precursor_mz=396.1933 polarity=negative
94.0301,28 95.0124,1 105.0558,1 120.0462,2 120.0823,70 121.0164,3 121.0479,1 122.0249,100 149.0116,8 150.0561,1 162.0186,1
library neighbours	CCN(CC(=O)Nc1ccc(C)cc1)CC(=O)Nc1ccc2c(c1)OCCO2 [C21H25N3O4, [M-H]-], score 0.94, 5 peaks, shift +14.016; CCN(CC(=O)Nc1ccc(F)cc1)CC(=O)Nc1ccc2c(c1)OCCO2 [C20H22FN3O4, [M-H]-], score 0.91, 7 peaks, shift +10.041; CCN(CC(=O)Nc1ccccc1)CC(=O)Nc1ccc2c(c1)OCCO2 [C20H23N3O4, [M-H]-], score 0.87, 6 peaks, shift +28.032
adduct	[M-H]-
candidate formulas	C22H27N3O4 (+1.1 ppm), C25H29ClFN (+8.4 ppm), C27H27NO2 (-9.1 ppm); 70 CHNOPSFCl formulas within 10 ppm
formula	C22H27N3O4
fragments	149.0116 C7H3NO3-, 122.0249 C6H4NO2-, 120.0823 C8H10N-, 94.0301 C5H4NO-
rdbe	11
smiles	c1(NC(=O)CN(CC)CC(=O)Nc2ccc(CC)cc2)ccc2c(c1)OCCO2
instrument	Bruker timsTOF Pro 2
collision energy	60 eV
ccs	206.4
